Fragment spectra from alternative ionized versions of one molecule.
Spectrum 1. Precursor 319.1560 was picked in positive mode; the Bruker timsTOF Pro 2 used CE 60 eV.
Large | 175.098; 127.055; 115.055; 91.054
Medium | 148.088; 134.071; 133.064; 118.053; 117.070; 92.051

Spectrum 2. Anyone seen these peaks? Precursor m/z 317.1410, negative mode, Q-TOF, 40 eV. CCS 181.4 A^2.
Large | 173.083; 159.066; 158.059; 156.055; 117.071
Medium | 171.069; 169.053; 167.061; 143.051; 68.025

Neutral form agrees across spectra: 318.1487 from 319.1560 as [M+H]+; 318.1483 from 317.1410 as [M-H]-.
Question: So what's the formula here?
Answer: C19H18N4O
Question: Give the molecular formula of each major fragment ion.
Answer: from the [M+H]+ precursor, 175.098 C9H11N4+, 133.064 C9H9O+, 127.055 C10H7+, 115.055 C9H7+, 91.054 C7H7+
Question: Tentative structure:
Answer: Cn1cnnc1-c1ccccc1NC(=O)C1CC1c1ccccc1
